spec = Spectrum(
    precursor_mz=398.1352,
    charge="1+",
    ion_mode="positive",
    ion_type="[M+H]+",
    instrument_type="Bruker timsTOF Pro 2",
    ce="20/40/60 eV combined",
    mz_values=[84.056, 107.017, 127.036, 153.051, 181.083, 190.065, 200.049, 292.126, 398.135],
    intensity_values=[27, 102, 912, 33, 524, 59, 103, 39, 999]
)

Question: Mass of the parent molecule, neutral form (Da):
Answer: 397.1272
Question: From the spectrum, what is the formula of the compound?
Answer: C18H21F2N3O3S
Question: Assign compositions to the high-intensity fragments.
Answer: 292.126 C15H16F2N3O+; 200.049 C7H10N3O2S+; 181.083 C11H11F2+; 127.036 C7H5F2+; 107.017 C3H7O2S+
Question: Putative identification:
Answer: 1-(3,5-difluorophenyl)-N-[1-(2-methanesulfonylethyl)-1H-pyrazol-3-yl]cyclopentane-1-carboxamide
Question: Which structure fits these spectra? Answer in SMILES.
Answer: CS(=O)(=O)CCn1ccc(NC(=O)C2(c3cc(F)cc(F)c3)CCCC2)n1
